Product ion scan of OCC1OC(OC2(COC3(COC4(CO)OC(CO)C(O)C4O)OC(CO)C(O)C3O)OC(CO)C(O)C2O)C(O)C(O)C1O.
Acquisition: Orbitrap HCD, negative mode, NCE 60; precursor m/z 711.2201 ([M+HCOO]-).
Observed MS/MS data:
major (>30%) | 59.013 [C2H3O2-],71.013 [C3H3O2-],89.024 [C3H5O3-],101.024 [C4H5O3-],113.024 [C5H5O3-]
moderate (5-30%) | 85.029 [C4H5O2-]
